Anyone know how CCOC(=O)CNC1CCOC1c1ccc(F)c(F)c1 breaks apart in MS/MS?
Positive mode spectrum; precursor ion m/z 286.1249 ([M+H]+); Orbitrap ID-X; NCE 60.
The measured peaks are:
30-100%:
127.035 [C7H5F2+]
5-30%:
141.051 [C8H7F2+], 153.051 [C9H7F2+], 133.045 [C9H6F+], 141.015 [C7H3F2O+]
0-5%:
121.045 [C8H6F+], 91.054 [C7H7+], 165.051 [C10H7F2+], 182.078 [C10H10F2N+], 151.035 [C9H5F2+]
